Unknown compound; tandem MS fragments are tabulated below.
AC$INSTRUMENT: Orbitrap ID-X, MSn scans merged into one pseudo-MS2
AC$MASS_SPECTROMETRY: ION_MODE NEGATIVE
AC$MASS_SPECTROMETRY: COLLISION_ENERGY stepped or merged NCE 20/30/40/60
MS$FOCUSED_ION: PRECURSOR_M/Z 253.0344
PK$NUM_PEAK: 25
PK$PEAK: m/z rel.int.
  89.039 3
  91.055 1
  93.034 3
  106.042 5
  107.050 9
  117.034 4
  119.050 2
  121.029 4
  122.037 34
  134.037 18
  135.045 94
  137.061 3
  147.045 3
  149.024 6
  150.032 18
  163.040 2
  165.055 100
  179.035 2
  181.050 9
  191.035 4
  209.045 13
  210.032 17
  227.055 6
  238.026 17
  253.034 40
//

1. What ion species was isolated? [M-H]-
2. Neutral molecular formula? C11H10O7
3. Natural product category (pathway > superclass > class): Polyketides / Cyclic polyketides / Phthalide derivatives
4. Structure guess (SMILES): COc1c(C)c(O)c(C(=O)O)c2c1C(=O)OC2O
5. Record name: (+/-)-strobide B
6. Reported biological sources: Coccomyces strobi
